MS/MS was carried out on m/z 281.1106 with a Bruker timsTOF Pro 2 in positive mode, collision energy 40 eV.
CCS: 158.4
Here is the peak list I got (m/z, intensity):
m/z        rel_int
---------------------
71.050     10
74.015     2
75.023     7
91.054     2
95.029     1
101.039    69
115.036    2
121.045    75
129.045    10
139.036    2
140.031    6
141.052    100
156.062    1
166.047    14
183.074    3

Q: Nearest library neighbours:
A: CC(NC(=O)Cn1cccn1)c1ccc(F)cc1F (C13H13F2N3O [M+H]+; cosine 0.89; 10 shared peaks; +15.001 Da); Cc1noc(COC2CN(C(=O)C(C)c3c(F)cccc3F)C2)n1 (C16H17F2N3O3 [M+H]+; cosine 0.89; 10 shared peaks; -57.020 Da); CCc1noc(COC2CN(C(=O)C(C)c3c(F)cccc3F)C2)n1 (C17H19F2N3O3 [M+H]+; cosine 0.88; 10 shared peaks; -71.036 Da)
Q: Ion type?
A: [M+H]+
Q: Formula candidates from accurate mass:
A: C9H17F5N2S (+0.2 ppm), C7H14F2N8S (+1.1 ppm), C14H14F2N2O2 (+3.5 ppm); 29 CHNOPSFCl formulas within 10 ppm
Q: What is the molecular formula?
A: C14H14F2N2O2
Q: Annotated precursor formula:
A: C14H15F2N2O2+
Q: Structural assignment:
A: CC(c1noc(C2CCCO2)n1)c1c(F)cccc1F
Q: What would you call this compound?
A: 3-[1-(2,6-difluorophenyl)ethyl]-5-(oxolan-2-yl)-1,2,4-oxadiazole
